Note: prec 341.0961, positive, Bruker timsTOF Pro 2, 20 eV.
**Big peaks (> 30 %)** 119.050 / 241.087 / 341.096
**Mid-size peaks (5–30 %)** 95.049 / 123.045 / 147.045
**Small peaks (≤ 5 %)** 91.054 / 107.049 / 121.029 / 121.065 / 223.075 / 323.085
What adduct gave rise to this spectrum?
[M+H]+
Formula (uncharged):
C18H16N2O3S
Structure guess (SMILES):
c1cccc(C(=O)Nc2nccs2)c1OCCOc1ccccc1
Record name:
2-(2-phenoxyethoxy)-N-(1,3-thiazol-2-yl)benzamide
